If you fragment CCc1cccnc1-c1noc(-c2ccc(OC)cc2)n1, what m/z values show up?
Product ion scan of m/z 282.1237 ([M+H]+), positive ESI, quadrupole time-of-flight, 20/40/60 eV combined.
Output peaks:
strong (>30%): 135.0449
medium (5-30%): 77.0395 [C6H5+] 92.0263 107.0498 [C7H7O+] 282.1244 [C16H16N3O2+]
CCS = 166.5
